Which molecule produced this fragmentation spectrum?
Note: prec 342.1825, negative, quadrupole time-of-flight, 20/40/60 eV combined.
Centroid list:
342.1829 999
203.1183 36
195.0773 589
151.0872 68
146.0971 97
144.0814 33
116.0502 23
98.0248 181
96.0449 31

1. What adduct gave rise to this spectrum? [M-H]-
2. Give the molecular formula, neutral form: C19H25N3O3
3. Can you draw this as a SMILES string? C(=O)(CNC(=O)CC1CCCC(=O)N1)N1CCCCc2ccccc21
